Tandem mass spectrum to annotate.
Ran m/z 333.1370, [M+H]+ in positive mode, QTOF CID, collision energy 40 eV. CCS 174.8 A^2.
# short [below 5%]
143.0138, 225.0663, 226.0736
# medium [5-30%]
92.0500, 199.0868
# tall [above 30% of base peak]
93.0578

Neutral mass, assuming [M+H]+: 333.1370 - 1.0073 = 332.1297 Da.
Formula: C18H21ClN2O2, +1.7 ppm, RDBE 9 (one of 66 candidates at 10 ppm).
Explained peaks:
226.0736 C13H10N2O2+, loss of C5H12Cl
199.0868 C12H11N2O+, loss of C6H11ClO
93.0578 C6H7N+, loss of C12H15ClNO2
92.0500 C6H6N+, loss of C12H16ClNO2
Name: N-{3-chloro-4-[(pyridin-3-yl)methoxy]phenyl}-3,3-dimethylbutanamide; Formula: C18H21ClN2O2; SMILES: CC(C)(C)CC(=O)Nc1ccc(OCc2cccnc2)c(Cl)c1
